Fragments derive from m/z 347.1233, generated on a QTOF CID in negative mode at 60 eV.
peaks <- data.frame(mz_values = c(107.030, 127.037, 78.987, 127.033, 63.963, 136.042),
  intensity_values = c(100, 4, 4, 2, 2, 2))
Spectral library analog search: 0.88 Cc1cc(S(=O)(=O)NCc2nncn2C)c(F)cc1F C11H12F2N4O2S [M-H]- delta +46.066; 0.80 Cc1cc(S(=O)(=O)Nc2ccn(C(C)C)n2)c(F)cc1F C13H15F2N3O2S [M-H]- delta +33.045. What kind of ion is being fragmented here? [M-H]-. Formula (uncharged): C15H22F2N2O3S. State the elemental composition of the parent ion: C15H21F2N2O3S-. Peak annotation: 127.037 C7H5F2-, 107.030 C7H4F-, 78.987 CH3O2S-. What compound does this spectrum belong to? 2,4-difluoro-5-methyl-N-{3-[N-(propan-2-yl)methanesulfonamido]propyl}benzamide. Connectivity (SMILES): Fc1cc(F)c(C(=O)NCCCN(C(C)C)S(C)(=O)=O)cc1C.
